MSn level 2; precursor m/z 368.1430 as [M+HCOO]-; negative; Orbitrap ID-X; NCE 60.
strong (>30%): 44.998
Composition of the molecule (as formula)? C16H19F2N3O2
Elucidated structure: O=C1CCCC(C(=O)N2CCN(c3cccc(F)c3F)CC2)N1
